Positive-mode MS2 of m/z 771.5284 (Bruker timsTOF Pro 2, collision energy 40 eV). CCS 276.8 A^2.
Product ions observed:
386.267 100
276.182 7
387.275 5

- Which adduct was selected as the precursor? [2M+H]+
- What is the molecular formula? C20H31N7O
- Label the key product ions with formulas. 386.267 C20H32N7O+, 276.182 C14H22N5O+
- Propose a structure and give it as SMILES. CCn1cc(CN(C(=O)c2nc(C)c(C)c(N3CCC(N)C3)n2)C(C)C)cn1
